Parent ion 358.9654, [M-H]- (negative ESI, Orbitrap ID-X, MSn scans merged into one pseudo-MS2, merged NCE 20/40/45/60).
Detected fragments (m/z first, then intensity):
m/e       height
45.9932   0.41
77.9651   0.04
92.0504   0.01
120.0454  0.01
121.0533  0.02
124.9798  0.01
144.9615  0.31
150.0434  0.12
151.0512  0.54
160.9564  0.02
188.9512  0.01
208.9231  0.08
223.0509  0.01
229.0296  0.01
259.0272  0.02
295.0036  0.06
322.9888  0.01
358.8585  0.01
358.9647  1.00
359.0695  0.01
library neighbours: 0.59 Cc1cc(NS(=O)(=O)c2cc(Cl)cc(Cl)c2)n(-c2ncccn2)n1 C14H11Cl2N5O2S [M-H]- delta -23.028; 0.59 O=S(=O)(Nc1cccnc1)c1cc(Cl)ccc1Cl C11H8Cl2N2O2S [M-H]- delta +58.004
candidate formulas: C11H8N2O8S2 (+1.3 ppm), C13H7Cl2FN2O5 (+3.0 ppm), C13H10Cl2N2O4S (-3.2 ppm), C9H6Cl2N8O2S (+4.2 ppm); 66 CHNOPSFCl formulas within 5 ppm
formula: C13H10Cl2N2O4S
class: Sulfanilides
smiles: O=[N+]([O-])c1ccc(NS(=O)(=O)c2cc(Cl)ccc2Cl)c(C)c1
